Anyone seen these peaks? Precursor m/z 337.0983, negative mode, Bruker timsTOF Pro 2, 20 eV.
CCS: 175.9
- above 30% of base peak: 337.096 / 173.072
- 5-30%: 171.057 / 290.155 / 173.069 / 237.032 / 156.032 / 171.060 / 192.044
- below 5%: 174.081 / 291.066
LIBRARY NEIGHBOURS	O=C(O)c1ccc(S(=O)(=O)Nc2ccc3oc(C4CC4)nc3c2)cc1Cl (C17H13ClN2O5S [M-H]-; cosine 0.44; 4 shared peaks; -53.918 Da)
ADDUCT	[M-H]-
FORMULA	C14H18N4O4S
PRECURSOR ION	C14H17N4O4S-
SMILES	COc1ccccc1-n1cc(S(=O)(=O)N(C)C(C)C(N)=O)cn1
